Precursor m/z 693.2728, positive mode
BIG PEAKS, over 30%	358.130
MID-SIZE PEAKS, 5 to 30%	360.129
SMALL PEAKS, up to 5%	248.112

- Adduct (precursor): [2M+Na]+
- Formula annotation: C15H21N5O2S
- Report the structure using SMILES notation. CC(NC(=O)CN1CCOC(c2nncn2C)C1)c1cccs1
- Which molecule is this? 2-[2-(4-methyl-4H-1,2,4-triazol-3-yl)morpholin-4-yl]-N-[1-(thiophen-2-yl)ethyl]acetamide
- Instrument: Bruker timsTOF Pro 2
- Collision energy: 20/40/60 eV combined
- CCS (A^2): 248.5
